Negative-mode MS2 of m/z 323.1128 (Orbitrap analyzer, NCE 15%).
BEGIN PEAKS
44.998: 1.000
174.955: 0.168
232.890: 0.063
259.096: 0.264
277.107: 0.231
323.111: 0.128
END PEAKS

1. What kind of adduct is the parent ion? [M+HCOO]-
2. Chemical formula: C15H18O5
3. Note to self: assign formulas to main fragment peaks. 277.107 C15H17O5-, 259.096 C15H15O4-, 44.998 CHO2-
4. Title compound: dictamdiol A
5. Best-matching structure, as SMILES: CC1=C2C(O)C(=O)OC(c3ccoc3)C2(C)CCC1O
